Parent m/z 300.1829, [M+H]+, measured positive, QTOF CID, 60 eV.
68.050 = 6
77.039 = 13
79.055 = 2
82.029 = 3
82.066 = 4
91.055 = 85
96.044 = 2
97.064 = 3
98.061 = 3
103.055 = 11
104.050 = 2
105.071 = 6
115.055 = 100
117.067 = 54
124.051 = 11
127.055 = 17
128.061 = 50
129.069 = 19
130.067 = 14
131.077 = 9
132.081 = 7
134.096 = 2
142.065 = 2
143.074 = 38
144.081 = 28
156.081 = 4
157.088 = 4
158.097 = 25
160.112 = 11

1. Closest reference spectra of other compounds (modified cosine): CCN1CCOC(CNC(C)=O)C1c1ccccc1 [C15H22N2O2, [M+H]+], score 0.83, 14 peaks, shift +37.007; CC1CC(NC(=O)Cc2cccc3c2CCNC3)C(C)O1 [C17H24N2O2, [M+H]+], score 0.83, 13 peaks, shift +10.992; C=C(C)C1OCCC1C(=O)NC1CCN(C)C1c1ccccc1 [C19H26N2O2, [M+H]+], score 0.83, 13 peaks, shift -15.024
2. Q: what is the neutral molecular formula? C16H21N5O
3. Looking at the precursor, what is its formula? C16H22N5O+
4. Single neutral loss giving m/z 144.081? C6H12N4O
5. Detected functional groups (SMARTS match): amide, tertiary amine, benzene ring, pyrrolidine
6. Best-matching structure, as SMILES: CN1CCC(NC(=O)Cc2cnnn2C)C1c1ccccc1
